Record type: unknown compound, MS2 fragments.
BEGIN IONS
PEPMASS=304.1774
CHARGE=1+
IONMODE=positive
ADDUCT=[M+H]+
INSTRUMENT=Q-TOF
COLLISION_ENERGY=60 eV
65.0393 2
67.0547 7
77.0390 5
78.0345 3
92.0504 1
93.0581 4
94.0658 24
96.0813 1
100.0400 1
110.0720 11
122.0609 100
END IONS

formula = C15H21N5O2
smiles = COC1CC(c2nc(C)n[nH]2)N(C(=O)c2ccc(C)n2C)C1
